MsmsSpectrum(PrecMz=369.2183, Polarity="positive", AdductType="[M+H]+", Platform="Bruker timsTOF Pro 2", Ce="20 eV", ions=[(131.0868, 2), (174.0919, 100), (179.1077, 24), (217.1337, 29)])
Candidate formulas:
C22H28N2O3 (+2.8 ppm), C17H34F2N2S2 (-5.8 ppm), C11H28N8O6 (-5.9 ppm), C16H33ClN2O5 (+8.8 ppm); 44 CHNOPSFCl formulas within 10 ppm
Proposed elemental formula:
C22H28N2O3
Annotate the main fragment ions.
217.1337 C13H17N2O+; 179.1077 C11H15O2+; 174.0919 C11H12NO+
Groups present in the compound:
methoxy; urea; benzene ring
Best-matching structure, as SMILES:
C(=O)(NC(C)c1ccc(OC)c(OC)c1C)N1CCc2ccccc2CC1
